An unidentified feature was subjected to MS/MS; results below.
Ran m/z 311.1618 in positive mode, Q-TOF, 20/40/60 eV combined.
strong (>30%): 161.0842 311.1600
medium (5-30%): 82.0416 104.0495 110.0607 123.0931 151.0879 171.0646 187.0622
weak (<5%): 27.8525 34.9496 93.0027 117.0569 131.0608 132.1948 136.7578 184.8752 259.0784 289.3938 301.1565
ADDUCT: [M+H]+
NEUTRAL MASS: 310.1542
PRECURSOR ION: C16H19N6O+
FORMULA: C16H18N6O
SMILES: Cc1nn(C)c(C)c1CC(=O)Nc1cc(-c2ccncc2)n[nH]1
